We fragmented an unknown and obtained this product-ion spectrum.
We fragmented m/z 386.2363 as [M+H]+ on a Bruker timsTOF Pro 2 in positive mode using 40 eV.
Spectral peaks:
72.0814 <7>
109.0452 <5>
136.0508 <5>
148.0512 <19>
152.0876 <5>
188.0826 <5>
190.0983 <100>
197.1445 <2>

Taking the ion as [M+H]+, the neutral mass is 386.2363 - 1.0073 = 385.2290 Da.
There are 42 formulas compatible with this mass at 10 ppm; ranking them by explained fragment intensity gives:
C21H28FN5O +3.2 ppm, 98%
C18H29F2N5O2 +0.2 ppm, 95%
C19H33FN3O2P -1.1 ppm, 95%
The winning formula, C21H28FN5O, shows a +3.2 ppm deviation and RDBE 10.
Fragment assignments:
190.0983 C10H12N3O+, loss of C11H17FN2
188.0826 C10H10N3O+, loss of C11H19FN2
152.0876 C9H11FN+, loss of C12H18N4O
148.0512 C7H6N3O+, loss of C14H23FN2
136.0508 C6H6N3O+, loss of C15H23FN2
109.0452 C7H6F+, loss of C14H23N5O; fluorobenzyl
72.0814 C4H10N+, loss of C17H19FN4O
Structural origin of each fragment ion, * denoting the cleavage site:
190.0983 *C(=O)Nc1cccnc1N1CCCC1
188.0826 *C(=O)Nc1cccnc1N1CCCC1
152.0876 *CCN(*)Cc1ccc(F)cc1
109.0452 *Cc1ccc(F)cc1
Result: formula C21H28FN5O, SMILES CN(C)CCN(Cc1ccc(F)cc1)C(=O)Nc1cccnc1N1CCCC1
